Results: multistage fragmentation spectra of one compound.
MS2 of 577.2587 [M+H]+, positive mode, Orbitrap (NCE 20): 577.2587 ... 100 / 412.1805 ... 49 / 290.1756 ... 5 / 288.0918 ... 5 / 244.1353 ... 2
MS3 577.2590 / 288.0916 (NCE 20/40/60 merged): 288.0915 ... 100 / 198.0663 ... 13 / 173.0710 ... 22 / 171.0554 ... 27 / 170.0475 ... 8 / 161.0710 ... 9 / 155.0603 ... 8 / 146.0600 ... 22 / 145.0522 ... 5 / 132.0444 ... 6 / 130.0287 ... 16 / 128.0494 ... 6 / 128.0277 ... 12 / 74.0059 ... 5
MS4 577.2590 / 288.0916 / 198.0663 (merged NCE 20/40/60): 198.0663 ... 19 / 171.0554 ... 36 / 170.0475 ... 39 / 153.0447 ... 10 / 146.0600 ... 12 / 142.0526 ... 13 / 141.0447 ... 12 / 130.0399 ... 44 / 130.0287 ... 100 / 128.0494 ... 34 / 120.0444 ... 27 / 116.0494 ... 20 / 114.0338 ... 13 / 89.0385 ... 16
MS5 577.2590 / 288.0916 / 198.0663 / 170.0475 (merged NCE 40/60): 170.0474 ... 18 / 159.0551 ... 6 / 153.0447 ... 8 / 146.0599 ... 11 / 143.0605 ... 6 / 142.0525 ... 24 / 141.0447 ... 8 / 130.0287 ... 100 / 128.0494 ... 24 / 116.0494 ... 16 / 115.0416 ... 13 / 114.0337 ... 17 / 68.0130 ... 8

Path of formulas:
C30H37N6O4S+, minus C17H23NO3 gives C13H14N5OS+
Empirical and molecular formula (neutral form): C30H36N6O4S. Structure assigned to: IL-15-IN-1. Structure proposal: CCOC(=O)c1cccc(NC(=O)CCCCCCCSc2nnc(Cc3nn(C)c(=O)c4ccccc34)n2C)c1.
